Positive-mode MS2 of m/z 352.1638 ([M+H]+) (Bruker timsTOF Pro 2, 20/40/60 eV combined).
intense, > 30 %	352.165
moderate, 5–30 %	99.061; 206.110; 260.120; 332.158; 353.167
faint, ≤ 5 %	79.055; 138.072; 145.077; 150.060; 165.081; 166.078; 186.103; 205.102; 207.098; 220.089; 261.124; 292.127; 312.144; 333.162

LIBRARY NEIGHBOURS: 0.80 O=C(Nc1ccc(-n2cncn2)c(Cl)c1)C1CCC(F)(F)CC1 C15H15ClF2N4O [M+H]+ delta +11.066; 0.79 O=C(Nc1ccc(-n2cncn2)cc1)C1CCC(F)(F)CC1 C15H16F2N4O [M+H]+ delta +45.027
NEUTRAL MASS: 351.1558
FORMULA: C18H20F3N3O
FRAGMENTS: 332.158 C18H20F2N3O+; 260.120 C14H15FN3O+; 99.061 C6H8F+
SMILES: Cc1cc(C)n(-c2ccc(NC(=O)C3CCC(F)(F)CC3)cc2F)n1
NAME: N-[4-(3,5-dimethyl-1H-pyrazol-1-yl)-3-fluorophenyl]-4,4-difluorocyclohexane-1-carboxamide
